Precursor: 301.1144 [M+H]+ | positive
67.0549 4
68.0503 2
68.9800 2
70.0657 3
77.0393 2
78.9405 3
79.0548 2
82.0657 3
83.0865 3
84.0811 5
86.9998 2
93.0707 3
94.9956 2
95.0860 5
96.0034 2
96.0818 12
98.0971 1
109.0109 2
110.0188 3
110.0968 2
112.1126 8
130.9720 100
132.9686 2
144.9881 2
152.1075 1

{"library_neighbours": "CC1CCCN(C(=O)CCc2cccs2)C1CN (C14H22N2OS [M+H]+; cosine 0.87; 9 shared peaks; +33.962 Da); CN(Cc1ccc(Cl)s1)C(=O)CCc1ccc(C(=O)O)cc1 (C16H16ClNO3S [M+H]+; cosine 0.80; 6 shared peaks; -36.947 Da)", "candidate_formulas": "C17H14F2N2O (-1.0 ppm), C14H21ClN2OS (+2.7 ppm), C13H21N2O2PS (+3.3 ppm), C12H17FN4O2S (+5.0 ppm), C9H15F3N4O4 (+8.6 ppm); 44 CHNOPSFCl formulas within 10 ppm", "formula": "C14H21ClN2OS", "precursor_ion": "C14H22ClN2OS+", "smiles": "CC1CCCN(C(=O)CCc2cc(Cl)cs2)C1CN", "instrument": "Bruker timsTOF Pro 2", "collision_energy": "60 eV", "ccs": "164.1"}
